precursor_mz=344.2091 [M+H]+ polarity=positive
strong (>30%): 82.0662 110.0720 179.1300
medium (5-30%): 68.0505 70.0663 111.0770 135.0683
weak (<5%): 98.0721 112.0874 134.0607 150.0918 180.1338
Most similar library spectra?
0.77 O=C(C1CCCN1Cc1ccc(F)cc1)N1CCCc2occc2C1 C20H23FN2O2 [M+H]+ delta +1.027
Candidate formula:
C18H25N5O2
Peak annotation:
179.1300 C9H15N4+; 110.0720 C5H8N3+; 82.0662 C5H8N+
Proper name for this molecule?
1-[(5-ethyl-1H-1,2,4-triazol-3-yl)methyl]-N-(2-methoxy-5-methylphenyl)pyrrolidine-2-carboxamide
2D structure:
CCc1nc(CN2CCCC2C(=O)Nc2cc(C)ccc2OC)n[nH]1
MS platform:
Bruker timsTOF Pro 2
Which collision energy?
60 eV
Collision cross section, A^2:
187.8
